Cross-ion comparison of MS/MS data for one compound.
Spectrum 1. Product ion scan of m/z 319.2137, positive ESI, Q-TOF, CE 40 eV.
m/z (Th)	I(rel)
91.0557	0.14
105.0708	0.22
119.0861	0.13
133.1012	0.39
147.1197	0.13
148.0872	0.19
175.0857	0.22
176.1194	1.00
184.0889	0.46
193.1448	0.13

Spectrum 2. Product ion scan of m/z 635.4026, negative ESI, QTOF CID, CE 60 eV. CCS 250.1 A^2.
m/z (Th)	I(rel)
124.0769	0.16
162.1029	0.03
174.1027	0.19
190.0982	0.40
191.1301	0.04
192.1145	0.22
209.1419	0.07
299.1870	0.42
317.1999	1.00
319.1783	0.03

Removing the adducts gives 318.2064 from 319.2137 as [M+H]+; 318.2049 from 635.4026 as [2M-H]-.
Formula: C17H26N4O2
Fragments: from the [M+H]+ precursor, 193.1448 C10H17N4+, 176.1194 C10H14N3+, 175.0857 C10H11N2O+, 148.0872 C8H10N3+, 91.0557 C7H7+
Smiles: CCc1nnc(C2CC(O)C(CNC(=O)C(C)=C3CCC3)C2)[nH]1
